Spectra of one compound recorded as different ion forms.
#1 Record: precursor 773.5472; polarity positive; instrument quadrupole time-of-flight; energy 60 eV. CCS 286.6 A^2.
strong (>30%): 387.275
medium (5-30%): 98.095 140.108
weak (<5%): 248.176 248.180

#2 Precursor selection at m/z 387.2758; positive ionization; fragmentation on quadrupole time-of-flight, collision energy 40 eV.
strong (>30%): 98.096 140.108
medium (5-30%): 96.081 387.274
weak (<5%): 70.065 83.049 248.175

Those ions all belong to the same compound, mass 386.2700 from 773.5472 as [2M+H]+; 386.2685 from 387.2758 as [M+H]+.
- Determine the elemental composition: C22H34N4O2
- Major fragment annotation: from the [2M+H]+ precursor, 387.275 C22H35N4O2+; 248.176 C14H22N3O+; 140.108 C8H14NO+; 98.095 C6H12N+
- Propose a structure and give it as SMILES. Cc1ccc(NC(=O)CC2CCN(C)CC2)cc1NC(=O)CN1CCCCC1
- What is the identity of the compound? N-{4-methyl-3-[2-(piperidin-1-yl)acetamido]phenyl}-2-(1-methylpiperidin-4-yl)acetamide
